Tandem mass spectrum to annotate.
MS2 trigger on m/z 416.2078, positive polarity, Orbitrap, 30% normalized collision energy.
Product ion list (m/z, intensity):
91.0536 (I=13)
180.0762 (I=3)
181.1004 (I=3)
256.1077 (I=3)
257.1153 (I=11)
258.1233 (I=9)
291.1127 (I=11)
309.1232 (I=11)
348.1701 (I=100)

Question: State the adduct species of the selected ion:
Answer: [M+H]+
Question: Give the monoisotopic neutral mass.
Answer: 415.2008
Question: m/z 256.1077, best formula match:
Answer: C14H14N3O2+
Question: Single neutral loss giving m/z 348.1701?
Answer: C3H4N2
Question: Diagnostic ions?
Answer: 91.0536 = benzyl/tropylium
Question: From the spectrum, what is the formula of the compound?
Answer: C24H25N5O2
Question: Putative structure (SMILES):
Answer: C(=O)(NCCCn1ccnc1)c1cn(Cc2ccccc2)nc1OCc1ccccc1
